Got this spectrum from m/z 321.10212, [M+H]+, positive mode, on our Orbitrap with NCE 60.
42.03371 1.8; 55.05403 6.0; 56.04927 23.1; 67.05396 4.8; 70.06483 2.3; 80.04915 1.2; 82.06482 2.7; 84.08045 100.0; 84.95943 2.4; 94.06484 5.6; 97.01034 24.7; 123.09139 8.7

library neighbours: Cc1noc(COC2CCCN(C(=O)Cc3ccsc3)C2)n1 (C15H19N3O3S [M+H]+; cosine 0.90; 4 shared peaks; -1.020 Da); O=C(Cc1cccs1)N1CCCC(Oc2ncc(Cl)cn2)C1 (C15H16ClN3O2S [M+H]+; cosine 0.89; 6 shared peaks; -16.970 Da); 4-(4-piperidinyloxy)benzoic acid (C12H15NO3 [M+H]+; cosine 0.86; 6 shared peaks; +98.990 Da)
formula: C14H16N4O3S
diagnostic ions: 84.08045 = tetrahydropyridinium (piperidine type)
smiles: O=C(O)c1cn(C2CCCN(C(=O)Cc3ccsc3)C2)nn1
